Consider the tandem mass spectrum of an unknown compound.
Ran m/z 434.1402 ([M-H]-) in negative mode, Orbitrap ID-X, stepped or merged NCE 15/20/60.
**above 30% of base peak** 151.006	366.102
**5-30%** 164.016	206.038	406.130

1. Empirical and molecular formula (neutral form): C21H21N7O2S
2. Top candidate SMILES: Cn1c(C(=O)NCCNC(=O)c2c(-n3cnnn3)sc3c2CCC3)cc2ccccc21
